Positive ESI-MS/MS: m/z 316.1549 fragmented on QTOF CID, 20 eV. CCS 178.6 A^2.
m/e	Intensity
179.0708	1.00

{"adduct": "[M+H]+", "candidate_formulas": "C18H21NO4 (+1.8 ppm), C13H22ClN5O2 (+4.5 ppm), C11H26FN3O2S2 (+8.2 ppm), C16H20F3NO2 (+9.6 ppm); 35 CHNOPSFCl formulas within 10 ppm", "formula": "C18H21NO4", "fragments": "179.0708 C10H11O3+", "smiles": "COc1cc(CNCc2ccccc2CO)cc2c1OCCO2"}
